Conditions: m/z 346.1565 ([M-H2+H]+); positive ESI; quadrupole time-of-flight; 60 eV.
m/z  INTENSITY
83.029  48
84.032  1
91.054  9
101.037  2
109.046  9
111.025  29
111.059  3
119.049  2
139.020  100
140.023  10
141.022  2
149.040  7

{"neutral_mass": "347.1645", "candidate_formulas": "C18H22FN3O3 (+1.0 ppm), C13H25N5O4S (+6.2 ppm), C15H26FN3O3S (-8.7 ppm), C14H18FN9O (+8.8 ppm); 48 CHNOPSFCl formulas within 10 ppm", "formula": "C18H22FN3O3", "smiles": "CCOc1c(F)cccc1C(=O)NC1CCOC1c1cnn(C)c1C"}
